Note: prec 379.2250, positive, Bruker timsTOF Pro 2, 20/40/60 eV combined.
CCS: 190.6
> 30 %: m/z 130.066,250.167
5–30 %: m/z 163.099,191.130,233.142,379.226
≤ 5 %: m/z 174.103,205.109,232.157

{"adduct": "[M+H]+", "candidate_formulas": "C15H31ClF4N4 (+1.0 ppm), C20H39ClS2 (-1.2 ppm), C21H26N6O (+2.4 ppm), C17H31FN2O6 (+2.9 ppm), C20H30N2O5 (+6.0 ppm); 44 CHNOPSFCl formulas within 10 ppm", "formula": "C21H26N6O", "fragments": "250.167 C12H20N5O+, 233.142 C12H17N4O+, 191.130 C10H15N4+, 163.099 C8H11N4+, 130.066 C9H8N+", "smiles": "CNC(=O)c1nc(C)c(C)c(N2CCC(NCc3cccc4cc[nH]c34)C2)n1"}
